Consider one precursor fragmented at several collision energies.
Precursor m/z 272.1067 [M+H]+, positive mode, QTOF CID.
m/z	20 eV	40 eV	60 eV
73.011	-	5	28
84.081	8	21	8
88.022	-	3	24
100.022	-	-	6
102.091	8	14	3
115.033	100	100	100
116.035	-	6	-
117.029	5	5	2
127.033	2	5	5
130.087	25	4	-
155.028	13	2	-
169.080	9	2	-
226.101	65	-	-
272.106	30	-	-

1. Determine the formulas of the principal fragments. 226.101 C10H16N3OS+, 155.028 C6H7N2OS+, 130.087 C6H12NO2+, 115.033 C4H7N2S+, 102.091 C5H12NO+, 84.081 C5H10N+
2. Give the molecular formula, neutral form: C11H17N3O3S
3. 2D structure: c1sc(NC(=O)CNC(CCC)C(=O)O)nc1C
4. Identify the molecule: 2-({[(4-methyl-1,3-thiazol-2-yl)carbamoyl]methyl}amino)pentanoic acid
